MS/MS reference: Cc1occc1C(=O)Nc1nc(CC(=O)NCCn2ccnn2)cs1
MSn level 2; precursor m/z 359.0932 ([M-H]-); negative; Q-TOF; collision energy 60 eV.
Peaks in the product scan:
s (> 30 %): [149.0358]
m (5–30 %): [107.0250,113.0188 [C4H5N2S-],121.0411,141.0015]
w (≤ 5 %): [81.0344 [C5H5O-],92.0500,106.0303 [C6H4NO-],122.0256 [C6H4NO2-]]
CCS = 181.7
